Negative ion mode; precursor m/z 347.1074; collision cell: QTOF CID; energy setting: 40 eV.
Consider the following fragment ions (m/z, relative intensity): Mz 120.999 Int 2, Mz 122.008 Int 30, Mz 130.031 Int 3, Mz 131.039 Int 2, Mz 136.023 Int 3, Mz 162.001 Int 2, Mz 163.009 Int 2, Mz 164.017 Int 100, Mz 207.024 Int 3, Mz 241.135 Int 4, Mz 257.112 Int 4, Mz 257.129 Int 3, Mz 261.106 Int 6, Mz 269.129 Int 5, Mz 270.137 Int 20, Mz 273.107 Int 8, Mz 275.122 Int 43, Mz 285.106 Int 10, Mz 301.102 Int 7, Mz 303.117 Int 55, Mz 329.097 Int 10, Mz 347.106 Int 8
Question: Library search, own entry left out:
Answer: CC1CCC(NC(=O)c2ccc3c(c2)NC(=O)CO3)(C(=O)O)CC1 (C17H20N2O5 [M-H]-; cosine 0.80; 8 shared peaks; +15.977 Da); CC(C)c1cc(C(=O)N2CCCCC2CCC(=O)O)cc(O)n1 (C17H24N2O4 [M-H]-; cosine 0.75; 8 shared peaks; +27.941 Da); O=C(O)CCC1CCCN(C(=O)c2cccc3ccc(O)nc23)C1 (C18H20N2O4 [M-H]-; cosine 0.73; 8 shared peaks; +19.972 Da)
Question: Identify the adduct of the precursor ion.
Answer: [M-H]-
Question: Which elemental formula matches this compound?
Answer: C17H20N2O4S
Question: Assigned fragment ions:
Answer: 329.097 C17H17N2O3S-, 303.117 C16H19N2O2S-, 285.106 C16H17N2OS-, 275.122 C15H19N2OS-, 273.107 C15H17N2OS-, 270.137 C16H18N2O2-, 164.017 C8H6NOS-, 122.008 C6H4NS-
Question: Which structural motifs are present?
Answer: carboxylic acid; amide; lactam; thioether; benzene ring; piperidine
Question: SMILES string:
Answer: O=C(O)CCC1CCCCN1C(=O)c1ccc2c(c1)NC(=O)CS2
